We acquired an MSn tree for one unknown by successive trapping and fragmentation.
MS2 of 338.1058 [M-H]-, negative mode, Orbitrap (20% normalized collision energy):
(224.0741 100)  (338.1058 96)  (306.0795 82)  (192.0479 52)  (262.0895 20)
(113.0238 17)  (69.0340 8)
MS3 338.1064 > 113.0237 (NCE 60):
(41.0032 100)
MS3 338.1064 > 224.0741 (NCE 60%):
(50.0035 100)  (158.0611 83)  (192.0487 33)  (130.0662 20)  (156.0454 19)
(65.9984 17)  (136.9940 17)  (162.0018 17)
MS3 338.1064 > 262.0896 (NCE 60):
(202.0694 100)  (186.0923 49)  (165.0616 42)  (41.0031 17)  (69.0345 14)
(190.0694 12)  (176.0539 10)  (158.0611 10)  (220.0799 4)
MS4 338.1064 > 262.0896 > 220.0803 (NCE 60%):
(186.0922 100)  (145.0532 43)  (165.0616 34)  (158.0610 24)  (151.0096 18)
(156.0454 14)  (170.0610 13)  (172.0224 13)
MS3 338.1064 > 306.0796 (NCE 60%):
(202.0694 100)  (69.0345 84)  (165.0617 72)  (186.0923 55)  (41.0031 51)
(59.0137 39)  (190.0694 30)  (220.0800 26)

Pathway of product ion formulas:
C16H20NO5S- -(C11H15NO2S)-> C5H5O3-
C16H20NO5S- -(C5H6O3)-> C11H14NO2S-
C16H20NO5S- -(C2H4O3)-> C14H16NO2S- -(C2H2O)-> C12H14NOS-
C16H20NO5S- -(CH4O)-> C15H16NO4S-
Formula: C16H21NO5S
Smiles: COC(=O)c1c(NC(=O)CCCC(=O)O)sc2c1CCCCC2
